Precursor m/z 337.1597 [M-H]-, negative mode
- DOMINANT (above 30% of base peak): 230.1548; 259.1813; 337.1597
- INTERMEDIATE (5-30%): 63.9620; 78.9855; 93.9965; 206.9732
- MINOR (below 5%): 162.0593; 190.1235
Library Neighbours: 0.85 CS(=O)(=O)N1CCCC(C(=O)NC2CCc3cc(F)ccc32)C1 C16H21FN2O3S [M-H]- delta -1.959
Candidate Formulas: C25H22O (-0.3 ppm), C15H20F2N6O (+0.9 ppm), C17H24ClFN4 (-1.1 ppm), C17H26N2O3S (+1.7 ppm), C14H24F6O2 (-3.2 ppm); 24 CHNOPSFCl formulas within 5 ppm
Formula: C17H26N2O3S
Fragments: 259.1813 C16H23N2O-, 230.1548 C15H20NO-, 190.1235 C12H16NO-, 162.0593 C6H12NO2S-, 93.9965 CH4NO2S-, 78.9855 CH3O2S-, 63.9620 O2S-
Groups: amide, sulfonamide, benzene ring, piperidine
Name: 1-methanesulfonyl-N-[1-(4-methylphenyl)propyl]piperidine-3-carboxamide
Smiles: CCC(NC(=O)C1CCCN(S(C)(=O)=O)C1)c1ccc(C)cc1
Instrument: Orbitrap ID-X
Collision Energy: stepped or merged NCE 20/30/60
